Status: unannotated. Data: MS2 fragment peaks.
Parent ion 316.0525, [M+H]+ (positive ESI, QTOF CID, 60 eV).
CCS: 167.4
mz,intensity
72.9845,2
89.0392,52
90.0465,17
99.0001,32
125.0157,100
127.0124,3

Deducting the [M+H]+ adduct from the precursor gives 316.0525 - 1.0073 = 315.0452 Da.
Mass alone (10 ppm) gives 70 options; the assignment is C12H14ClN3O3S, error +2.5 ppm, RDBE 7.
Fragment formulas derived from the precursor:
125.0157 C7H6Cl+, loss of C5H9N3O3S; chlorobenzyl
90.0465 C7H6+, loss of C5H9ClN3O3S
89.0392 C7H5+, loss of C5H10ClN3O3S
Possible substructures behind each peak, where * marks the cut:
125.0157 *c1ccc(Cl)cc1C
90.0465 *c1ccc(*)c(C)c1
89.0392 *c1ccc(*)c(C)c1
Output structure N(C)(Cc1noc(C)n1)S(=O)(=O)c1ccc(Cl)cc1C, formula C12H14ClN3O3S.
